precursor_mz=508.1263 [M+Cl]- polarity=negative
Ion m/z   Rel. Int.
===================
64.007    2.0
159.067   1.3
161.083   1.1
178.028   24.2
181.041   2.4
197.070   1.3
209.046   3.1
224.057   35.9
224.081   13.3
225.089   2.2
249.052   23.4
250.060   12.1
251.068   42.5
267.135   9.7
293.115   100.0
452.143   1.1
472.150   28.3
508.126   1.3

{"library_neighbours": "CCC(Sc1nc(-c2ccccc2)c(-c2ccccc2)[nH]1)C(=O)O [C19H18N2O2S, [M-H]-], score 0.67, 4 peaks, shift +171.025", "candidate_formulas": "C15H24F4N7O4P (+1.2 ppm), C19H28N3O9P (+1.2 ppm), C18H30ClF2N3O5S (+1.3 ppm), C20H26F6NO3P (+3.1 ppm), C22H19F4N7O (-3.9 ppm); 145 CHNOPSFCl formulas within 5 ppm", "formula": "C22H19F4N7O", "precursor_ion": "C22H19ClF4N7O-", "class": "Azoles / Pyrazoles", "smiles": "CC(C)n1nc(-c2ccc(NC(=O)Nc3cc(C(F)(F)F)ccc3F)cc2)c2c(N)ncnc21", "name": "AD80", "instrument": "Orbitrap ID-X, MSn scans merged into one pseudo-MS2", "collision_energy": "NCE 15/20/40/60 merged"}
